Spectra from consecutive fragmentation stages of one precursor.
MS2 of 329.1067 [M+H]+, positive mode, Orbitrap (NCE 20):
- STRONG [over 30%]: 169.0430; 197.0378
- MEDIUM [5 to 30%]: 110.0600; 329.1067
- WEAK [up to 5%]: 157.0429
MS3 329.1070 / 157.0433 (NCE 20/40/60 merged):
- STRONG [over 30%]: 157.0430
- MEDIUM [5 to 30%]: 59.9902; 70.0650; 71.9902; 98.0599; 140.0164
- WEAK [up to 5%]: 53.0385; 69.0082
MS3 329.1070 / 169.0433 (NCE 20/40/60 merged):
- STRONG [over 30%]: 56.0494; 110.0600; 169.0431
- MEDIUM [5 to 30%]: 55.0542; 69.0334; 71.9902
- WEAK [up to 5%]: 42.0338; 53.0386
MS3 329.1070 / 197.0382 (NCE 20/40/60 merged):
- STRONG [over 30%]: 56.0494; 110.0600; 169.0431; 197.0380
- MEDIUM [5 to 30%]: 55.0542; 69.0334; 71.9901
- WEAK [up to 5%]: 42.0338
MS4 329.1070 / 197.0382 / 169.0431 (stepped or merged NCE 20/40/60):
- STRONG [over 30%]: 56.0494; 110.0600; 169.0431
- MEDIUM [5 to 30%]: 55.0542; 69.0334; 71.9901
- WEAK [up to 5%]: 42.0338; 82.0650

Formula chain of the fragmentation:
C16H17N4O2S+, minus C10H8N2O gives C6H9N2OS+
C16H17N4O2S+, minus C9H8N2O gives C7H9N2OS+
1. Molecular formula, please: C16H16N4O2S
2. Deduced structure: Cc1ccc(-c2noc(CSc3nc(=O)c(C)c(C)[nH]3)n2)cc1
